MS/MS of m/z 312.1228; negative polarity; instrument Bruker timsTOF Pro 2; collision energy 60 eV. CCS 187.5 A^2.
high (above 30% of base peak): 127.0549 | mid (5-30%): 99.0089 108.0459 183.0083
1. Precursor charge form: [M-H]-
2. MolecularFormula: C18H19NO4
3. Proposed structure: O=C(O)CCC(=O)N1CC(OCc2cccc3ccccc23)C1
